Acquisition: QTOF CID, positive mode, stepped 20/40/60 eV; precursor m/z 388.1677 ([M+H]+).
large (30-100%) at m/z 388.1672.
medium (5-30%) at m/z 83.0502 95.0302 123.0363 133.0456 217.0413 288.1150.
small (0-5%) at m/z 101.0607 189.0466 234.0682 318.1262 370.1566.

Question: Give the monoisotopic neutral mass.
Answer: 387.1594
Question: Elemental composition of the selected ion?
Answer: C20H23FN3O4+
Question: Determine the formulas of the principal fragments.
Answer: 288.1150 C15H15FN3O2+, 234.0682 C11H9FN3O2+, 217.0413 C11H6FN2O2+, 95.0302 C6H4F+, 83.0502 C5H7O+
Question: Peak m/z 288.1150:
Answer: C15H15FN3O2+
Question: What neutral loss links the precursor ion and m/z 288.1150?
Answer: C5H8O2
Question: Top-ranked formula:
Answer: C20H22FN3O4
Question: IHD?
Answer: 11
Question: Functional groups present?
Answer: amide, benzene ring, morpholine, aryl fluoride
Question: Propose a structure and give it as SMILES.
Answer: CCC1CN(C(=O)c2ccc(=O)n(-c3ccc(F)cc3)n2)CC2(CCOC2)O1
